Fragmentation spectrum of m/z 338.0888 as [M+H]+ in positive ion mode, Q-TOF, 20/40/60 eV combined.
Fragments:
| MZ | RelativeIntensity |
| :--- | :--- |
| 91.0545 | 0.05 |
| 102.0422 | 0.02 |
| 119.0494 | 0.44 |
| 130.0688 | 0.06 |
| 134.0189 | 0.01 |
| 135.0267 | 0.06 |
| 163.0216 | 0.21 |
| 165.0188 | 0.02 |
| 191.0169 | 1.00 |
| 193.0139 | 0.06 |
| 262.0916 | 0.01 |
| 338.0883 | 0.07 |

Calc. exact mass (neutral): 337.0806
Which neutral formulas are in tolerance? C16H19NO3S2 (+2.6 ppm), C18H18Cl2FN (+4.4 ppm), C11H20ClN5OS2 (+5.2 ppm), C9H22ClFN3O3PS (+6.9 ppm); 80 CHNOPSFCl formulas within 10 ppm
Suggest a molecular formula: C16H19NO3S2
Peak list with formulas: 191.0169 C10H7O2S+, 163.0216 C9H7OS+, 135.0267 C8H7S+, 130.0688 C6H12NS+
Annotated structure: Cc1ccc(-c2ccc(C(=O)N3CCS(=O)C(C)(C)C3)s2)o1
Which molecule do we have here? 2,2-dimethyl-4-[5-(5-methylfuran-2-yl)thiophene-2-carbonyl]-1lambda4-thiomorpholin-1-one
